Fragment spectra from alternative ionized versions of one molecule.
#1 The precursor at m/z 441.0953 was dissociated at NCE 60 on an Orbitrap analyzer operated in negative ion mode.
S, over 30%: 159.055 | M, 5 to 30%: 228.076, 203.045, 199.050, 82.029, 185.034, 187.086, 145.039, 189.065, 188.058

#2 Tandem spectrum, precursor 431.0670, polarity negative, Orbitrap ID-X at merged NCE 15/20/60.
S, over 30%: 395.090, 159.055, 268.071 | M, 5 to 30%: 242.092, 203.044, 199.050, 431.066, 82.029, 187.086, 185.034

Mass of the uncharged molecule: 396.0971 from 441.0953 as [M+HCOO]-, 396.0976 from 431.0670 as [M+Cl]-.
1. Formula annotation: C20H17ClN4O3
2. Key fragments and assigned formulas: from the [M+HCOO]- precursor, 189.065 C10H9N2O2-; 159.055 C9H7N2O-; 145.039 C8H5N2O-; 82.029 C4H4NO-
3. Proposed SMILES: O=C(Cn1c(=O)cnc2cc(C(=O)NC3CC3)ccc21)Nc1ccc(Cl)cc1
